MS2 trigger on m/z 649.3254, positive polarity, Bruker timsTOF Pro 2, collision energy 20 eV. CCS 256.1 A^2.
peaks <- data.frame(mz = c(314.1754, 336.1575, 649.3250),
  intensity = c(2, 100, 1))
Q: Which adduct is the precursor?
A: [2M+Na]+
Q: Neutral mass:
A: 313.1678
Q: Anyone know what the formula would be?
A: C19H23NO3
